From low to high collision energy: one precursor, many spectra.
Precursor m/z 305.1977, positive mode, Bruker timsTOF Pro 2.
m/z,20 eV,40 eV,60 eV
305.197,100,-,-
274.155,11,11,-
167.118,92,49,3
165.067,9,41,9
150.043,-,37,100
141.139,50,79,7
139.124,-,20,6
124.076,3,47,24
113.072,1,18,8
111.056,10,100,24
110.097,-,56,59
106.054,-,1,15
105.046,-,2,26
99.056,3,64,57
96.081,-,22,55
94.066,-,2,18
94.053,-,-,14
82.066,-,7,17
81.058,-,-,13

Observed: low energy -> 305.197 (C16H25N4O2+) base peak; high energy -> 150.043 (C7H6N2O2+) base peak.
Question: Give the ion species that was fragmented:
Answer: [M+H]+
Question: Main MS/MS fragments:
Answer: 274.155 C15H20N3O2+; 167.118 C9H15N2O+; 165.067 C8H9N2O2+; 150.043 C7H6N2O2+; 141.139 C8H17N2+; 139.124 C8H15N2+; 124.076 C7H10NO+; 110.097 C7H12N+
Question: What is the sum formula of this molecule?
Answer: C16H24N4O2
Question: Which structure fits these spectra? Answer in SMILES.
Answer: COc1ncc(C)cc1NC(=O)N1CCCC2CN(C)CC21
